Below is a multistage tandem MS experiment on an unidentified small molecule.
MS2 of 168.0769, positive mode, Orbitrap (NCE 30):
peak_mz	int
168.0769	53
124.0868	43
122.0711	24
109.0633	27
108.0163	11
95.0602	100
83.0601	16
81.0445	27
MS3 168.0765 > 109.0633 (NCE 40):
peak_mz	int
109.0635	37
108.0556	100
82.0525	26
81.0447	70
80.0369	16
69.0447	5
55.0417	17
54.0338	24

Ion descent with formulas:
C7H10N3O2+ -(C2H3O2)-> C5H7N3+
Give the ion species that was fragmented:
[M+H]+
Best-fit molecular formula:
C7H9N3O2
Give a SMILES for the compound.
CN(CC(=O)O)c1cnccn1
